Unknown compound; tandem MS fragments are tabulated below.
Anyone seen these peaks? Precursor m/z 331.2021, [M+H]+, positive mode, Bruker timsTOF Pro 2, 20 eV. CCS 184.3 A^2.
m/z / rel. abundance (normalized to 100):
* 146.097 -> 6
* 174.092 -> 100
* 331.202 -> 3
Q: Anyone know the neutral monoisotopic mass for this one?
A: 330.1943
Q: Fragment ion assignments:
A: 174.092 C11H12NO+; 146.097 C10H12N+
Q: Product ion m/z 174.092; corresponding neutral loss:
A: C8H15NO2
Q: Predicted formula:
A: C19H26N2O3
Q: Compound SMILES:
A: O=C(NC1CC(O)C12CCOCC2)c1cc(C2CC2)[nH]c1C1CC1
